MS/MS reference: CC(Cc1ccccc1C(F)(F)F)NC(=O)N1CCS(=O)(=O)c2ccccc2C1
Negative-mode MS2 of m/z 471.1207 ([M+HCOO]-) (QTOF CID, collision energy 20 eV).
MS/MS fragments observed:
m/z 132.0816 10 (C9H10N-), 196.0438 59 (C9H10NO2S-), 239.0492 2 (C10H11N2O3S-), 361.1525 10 (C20H20F3N2O-), 425.1154 100 (C20H20F3N2O3S-)
